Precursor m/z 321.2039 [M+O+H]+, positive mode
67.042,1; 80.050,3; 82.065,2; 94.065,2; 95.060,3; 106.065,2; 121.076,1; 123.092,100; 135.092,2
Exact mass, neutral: 304.2012. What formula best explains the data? C15H24N6O. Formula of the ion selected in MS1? C15H25N6O2+. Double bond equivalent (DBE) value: 7. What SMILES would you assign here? COC1CN(CCn2nc(C)cc2C)CC1c1cn(C)nn1. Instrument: Bruker timsTOF Pro 2. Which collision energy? 40 eV. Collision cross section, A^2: 176.3.
